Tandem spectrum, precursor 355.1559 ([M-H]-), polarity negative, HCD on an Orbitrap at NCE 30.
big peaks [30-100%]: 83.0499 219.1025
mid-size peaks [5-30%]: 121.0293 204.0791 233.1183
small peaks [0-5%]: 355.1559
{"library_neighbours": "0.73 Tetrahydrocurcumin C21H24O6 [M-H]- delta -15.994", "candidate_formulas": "C12H26FN4O5P (+1.9 ppm), C17H20F4N4 (+2.2 ppm), C21H24O5 (+2.3 ppm), C19H21FN4O2 (-4.7 ppm), C13H29ClN4O3S (-4.8 ppm); 30 CHNOPSFCl formulas within 5 ppm", "formula": "C21H24O5", "class": "Diarylheptanoids", "np_class": "Shikimates and Phenylpropanoids / Diarylheptanoids / Linear diarylheptanoids", "smiles": "COc1cc(CCC=CC(=O)CCc2ccc(O)c(OC)c2)ccc1O", "name": "Gingerenone A", "reported_from": "Zingiber officinale"}
